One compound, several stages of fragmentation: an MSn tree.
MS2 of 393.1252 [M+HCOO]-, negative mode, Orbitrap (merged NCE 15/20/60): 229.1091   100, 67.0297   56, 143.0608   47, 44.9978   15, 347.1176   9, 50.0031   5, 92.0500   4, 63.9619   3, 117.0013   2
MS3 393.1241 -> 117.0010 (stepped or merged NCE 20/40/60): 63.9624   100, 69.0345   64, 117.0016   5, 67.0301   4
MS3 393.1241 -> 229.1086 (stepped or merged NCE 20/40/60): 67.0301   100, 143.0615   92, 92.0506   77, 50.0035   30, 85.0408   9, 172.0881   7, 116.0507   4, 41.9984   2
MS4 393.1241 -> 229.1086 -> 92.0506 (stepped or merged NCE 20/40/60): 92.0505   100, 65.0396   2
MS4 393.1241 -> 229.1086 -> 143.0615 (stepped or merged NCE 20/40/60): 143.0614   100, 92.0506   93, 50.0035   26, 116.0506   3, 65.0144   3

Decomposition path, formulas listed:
C17H21N4O5S- -(C13H16N4O3)-> C4H5O2S-
Q: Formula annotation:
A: C16H20N4O3S
Q: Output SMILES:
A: CN(C(=O)NCc1ccccc1-n1ccnc1)C1CCS(=O)(=O)C1
